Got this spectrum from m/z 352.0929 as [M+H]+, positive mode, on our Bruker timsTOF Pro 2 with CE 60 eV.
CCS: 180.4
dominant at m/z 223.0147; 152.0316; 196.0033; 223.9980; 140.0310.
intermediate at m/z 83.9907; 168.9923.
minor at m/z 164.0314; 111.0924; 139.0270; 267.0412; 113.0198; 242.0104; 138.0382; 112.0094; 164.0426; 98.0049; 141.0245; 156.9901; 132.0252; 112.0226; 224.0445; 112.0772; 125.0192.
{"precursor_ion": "C16H16F2N3O2S+", "formula": "C16H15F2N3O2S", "groups": "amide; lactam; benzene ring; piperazine; thiazole; aryl fluoride", "smiles": "CC1(C)C(=O)NCCN1C(=O)c1csc(-c2ccc(F)c(F)c2)n1"}
